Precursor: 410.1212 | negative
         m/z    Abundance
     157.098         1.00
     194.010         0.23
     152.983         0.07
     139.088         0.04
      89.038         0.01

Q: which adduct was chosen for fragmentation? [M+HCOO]-. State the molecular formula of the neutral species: C17H23N3O2S2. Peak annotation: 194.010 C9H8NS2-, 157.098 C7H13N2O2-, 139.088 C7H11N2O-. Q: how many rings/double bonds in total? 8. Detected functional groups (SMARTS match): amide; thiophene; thiazole. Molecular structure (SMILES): Cc1nc(-c2ccc(CCNC(=O)CNC(=O)C(C)(C)C)s2)cs1. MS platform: Bruker timsTOF Pro 2. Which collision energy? 40 eV. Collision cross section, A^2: 215.2.
